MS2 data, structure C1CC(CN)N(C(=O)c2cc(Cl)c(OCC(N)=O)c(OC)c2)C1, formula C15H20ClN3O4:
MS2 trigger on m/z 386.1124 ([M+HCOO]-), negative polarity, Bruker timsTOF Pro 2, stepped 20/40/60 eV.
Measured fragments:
[121.0183, 3]|[140.9994, 4]|[196.9888, 7]|[212.0059, 4]|[212.0105, 3]|[212.0151, 4]|[268.0587, 5]|[268.0638, 10]|[283.0862, 57]|[340.1061, 100]|[341.1136, 3]
CCS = 191.0
